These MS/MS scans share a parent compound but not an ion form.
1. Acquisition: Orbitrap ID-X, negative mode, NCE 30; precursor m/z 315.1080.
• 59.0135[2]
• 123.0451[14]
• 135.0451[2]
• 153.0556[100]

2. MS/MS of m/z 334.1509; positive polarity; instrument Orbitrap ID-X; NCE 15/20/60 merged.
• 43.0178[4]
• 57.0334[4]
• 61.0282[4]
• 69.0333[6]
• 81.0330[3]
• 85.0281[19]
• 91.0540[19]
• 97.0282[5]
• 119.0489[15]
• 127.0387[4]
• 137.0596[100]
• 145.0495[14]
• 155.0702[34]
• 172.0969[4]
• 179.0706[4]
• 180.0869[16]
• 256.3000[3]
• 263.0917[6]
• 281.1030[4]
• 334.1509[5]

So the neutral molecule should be 316.1153 from 315.1080 as [M-H]-, 316.1171 from 334.1509 as [M+NH4]+.
- Neutral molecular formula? C14H20O8
- Key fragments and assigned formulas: from the [M-H]- precursor, 153.0556 C8H9O3-; 123.0451 C7H7O2-
- What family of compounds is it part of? Carbohydrates and carbohydrate conjugates
- Pathway, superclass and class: Shikimates and Phenylpropanoids > Phenylethanoids (C6-C2) > Phenylethanoids
- What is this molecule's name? 2-Hydroxy-4-(2-hydroxyethyl)phenyl-beta-D-glucopyranoside
- Inferred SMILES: OCCc1ccc(OC2OC(CO)C(O)C(O)C2O)c(O)c1
- Organism(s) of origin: Olea europaea
